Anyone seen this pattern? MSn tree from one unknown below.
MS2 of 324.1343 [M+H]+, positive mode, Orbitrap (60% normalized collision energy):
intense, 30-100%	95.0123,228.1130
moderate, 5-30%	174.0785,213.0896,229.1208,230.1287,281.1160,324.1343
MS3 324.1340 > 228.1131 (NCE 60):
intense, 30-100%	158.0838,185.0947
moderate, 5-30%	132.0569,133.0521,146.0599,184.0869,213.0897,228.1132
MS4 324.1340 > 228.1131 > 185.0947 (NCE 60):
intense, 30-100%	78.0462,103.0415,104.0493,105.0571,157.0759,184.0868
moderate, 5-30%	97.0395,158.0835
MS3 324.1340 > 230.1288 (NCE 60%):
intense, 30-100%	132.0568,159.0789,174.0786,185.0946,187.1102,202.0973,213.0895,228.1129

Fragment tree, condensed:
C18H18N3O3+ -(C5H4O2)-> C13H14N3O+ -(C2H3O)-> C11H11N3+
C18H18N3O3+ -(C5H2O2)-> C13H16N3O+
Question: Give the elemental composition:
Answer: C18H17N3O3
Question: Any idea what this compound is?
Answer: 8-(FURAN-2-CARBONYL)-2-(3-METHOXYPHENYL)-5H,6H,7H,8H-IMIDAZO[1,2-A]PYRIMIDINE
Question: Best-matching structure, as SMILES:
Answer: COc1cccc(-c2cn3c(n2)N(C(=O)c2ccco2)CCC3)c1
